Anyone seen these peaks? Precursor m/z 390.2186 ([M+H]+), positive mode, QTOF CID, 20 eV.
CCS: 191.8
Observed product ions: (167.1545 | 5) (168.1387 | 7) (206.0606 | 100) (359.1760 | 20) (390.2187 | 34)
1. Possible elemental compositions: C24H27N3O2 (+2.6 ppm), C19H28ClN7 (+4.8 ppm), C29H27N (-7.8 ppm); 63 CHNOPSFCl formulas within 10 ppm
2. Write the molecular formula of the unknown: C24H27N3O2
3. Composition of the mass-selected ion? C24H28N3O2+
4. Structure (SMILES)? CNC(=O)CC1(CNC(=O)c2ccccc2-c2ccccc2C#N)CCCCC1
5. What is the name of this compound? 2'-cyano-N-({1-[(methylcarbamoyl)methyl]cyclohexyl}methyl)-[1,1'-biphenyl]-2-carboxamide
